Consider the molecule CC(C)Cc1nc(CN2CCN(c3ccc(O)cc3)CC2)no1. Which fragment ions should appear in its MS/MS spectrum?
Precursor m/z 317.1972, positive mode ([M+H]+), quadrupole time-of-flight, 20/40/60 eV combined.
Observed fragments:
|| m/z || norm. int. || Ion ||
|| 70.065 || 21 || C4H8N+ ||
|| 93.034 || 7 || C6H5O+ ||
|| 107.049 || 2 || C7H7O+ ||
|| 120.045 || 32 || C7H6NO+ ||
|| 133.052 || 2 ||  ||
|| 134.060 || 2 || C8H8NO+ ||
|| 136.076 || 2 || C8H10NO+ ||
|| 148.076 || 27 || C9H10NO+ ||
|| 161.072 || 3 || C9H9N2O+ ||
|| 175.087 || 12 || C10H11N2O+ ||
|| 176.095 || 13 || C10H12N2O+ ||
|| 189.103 || 2 || C11H13N2O+ ||
|| 191.119 || 100 || C11H15N2O+ ||
|| 317.198 || 22 || C17H25N4O2+ ||
CCS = 183.8
